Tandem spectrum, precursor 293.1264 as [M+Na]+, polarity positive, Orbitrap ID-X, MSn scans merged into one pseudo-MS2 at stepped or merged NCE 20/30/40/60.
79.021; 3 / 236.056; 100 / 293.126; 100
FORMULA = C16H18N2O2
FRAGMENTS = 236.056 C12H9N2NaO2+
CLASS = Pyrroloquinolines
NP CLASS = Alkaloids; Anthranilic acid alkaloids; Acridone alkaloids
GROUPS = lactam; benzene ring; pyridine
NAME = Quinolactacin A
SMILES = CCC(C)C1NC(=O)c2c1n(C)c1ccccc1c2=O
MAIN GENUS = Penicillium
